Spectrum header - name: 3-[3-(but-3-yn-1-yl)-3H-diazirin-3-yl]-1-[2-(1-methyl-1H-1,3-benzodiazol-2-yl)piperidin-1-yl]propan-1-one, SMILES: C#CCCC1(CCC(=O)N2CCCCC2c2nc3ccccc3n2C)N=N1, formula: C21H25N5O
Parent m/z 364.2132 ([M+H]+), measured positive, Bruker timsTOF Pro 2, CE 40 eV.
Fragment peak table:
- small peaks [<5%]: 70.0658 [C4H8N+], 77.0392 [C6H5+], 92.0505 [C6H6N+]
- mid-size peaks [5-30%]: 147.0922 [C9H11N2+], 171.0917 [C11H11N2+], 199.1235 [C13H15N2+]
- big peaks [>30%]: 84.0816 [C5H10N+], 133.0765 [C8H9N2+]
